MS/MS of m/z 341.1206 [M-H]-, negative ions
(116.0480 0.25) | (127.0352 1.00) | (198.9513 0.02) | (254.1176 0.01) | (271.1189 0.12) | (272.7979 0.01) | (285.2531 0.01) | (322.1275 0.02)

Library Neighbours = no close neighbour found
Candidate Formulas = C18H24F2S2 (-2.6 ppm), C17H24Cl2N2O (+3.8 ppm), C18H16F2N4O (-3.9 ppm), C14H24F2O5S (-9.9 ppm); 72 CHNOPSFCl formulas within 10 ppm
Formula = C18H16F2N4O
Fragments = 127.0352 C7H5F2-
Groups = amide; benzene ring; aryl fluoride
Smiles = O=C(Cn1cnc(-c2ccccc2)n1)NCCc1cc(F)cc(F)c1
Instrument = Bruker timsTOF Pro 2
Collision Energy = 40 eV
Ccs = 206.3
